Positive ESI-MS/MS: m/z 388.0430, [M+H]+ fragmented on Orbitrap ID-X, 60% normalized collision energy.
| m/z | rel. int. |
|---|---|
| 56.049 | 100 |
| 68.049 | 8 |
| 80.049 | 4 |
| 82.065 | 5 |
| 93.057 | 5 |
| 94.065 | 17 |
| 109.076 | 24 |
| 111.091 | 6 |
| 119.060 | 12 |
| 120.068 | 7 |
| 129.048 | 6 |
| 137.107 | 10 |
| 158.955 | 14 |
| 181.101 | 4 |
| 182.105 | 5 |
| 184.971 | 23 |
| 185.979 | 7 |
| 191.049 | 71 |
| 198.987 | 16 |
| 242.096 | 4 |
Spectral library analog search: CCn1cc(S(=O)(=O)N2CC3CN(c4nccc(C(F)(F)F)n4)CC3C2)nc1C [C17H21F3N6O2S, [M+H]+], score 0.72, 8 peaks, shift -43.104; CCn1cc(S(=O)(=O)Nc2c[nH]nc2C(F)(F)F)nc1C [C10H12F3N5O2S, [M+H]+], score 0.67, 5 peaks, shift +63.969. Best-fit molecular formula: C13H18BrN5O2S. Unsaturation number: 7. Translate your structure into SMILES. CCn1cc(S(=O)(=O)N2CC(Cn3cc(Br)cn3)C2)nc1C.
